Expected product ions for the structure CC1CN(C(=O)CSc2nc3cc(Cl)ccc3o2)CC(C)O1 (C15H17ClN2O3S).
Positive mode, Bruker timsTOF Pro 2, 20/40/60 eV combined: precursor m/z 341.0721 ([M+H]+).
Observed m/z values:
341.0717 22 C15H18ClN2O3S+
225.9730 100 C9H5ClNO2S+
197.9782 39 C8H5ClNOS+
180.0459 10
154.0057 18 C7H5ClNO+
142.0867 6 C7H12NO2+
138.0109 7
128.1076 29 C7H14NO+
116.1072 12 C6H14NO+
114.0916 7 C6H12NO+
110.9998 20
102.0341 8 C7H4N+
98.0964 6 C6H12N+
70.0650 5 C4H8N+
CCS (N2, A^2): 178.6
